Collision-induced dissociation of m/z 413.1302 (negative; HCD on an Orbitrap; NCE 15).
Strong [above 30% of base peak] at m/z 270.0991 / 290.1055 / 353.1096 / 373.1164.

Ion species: [M-H]-
Possible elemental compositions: C17H20F6N2O3 (-0.8 ppm), C20H19F5N2O2 (+1.9 ppm), C16H27FO9S (+3.6 ppm), C15H29Cl2N4O3P (+4.9 ppm); 90 CHNOPSFCl formulas within 5 ppm
Chemical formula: C17H20F6N2O3
Formula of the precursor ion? C17H19F6N2O3-
Which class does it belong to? Benzene and substituted derivatives / Benzoic acids and derivatives
Output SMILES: O=C(NCC1CCCCN1)c1cc(OCC(F)(F)F)ccc1OCC(F)(F)F
Compound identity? flecainide
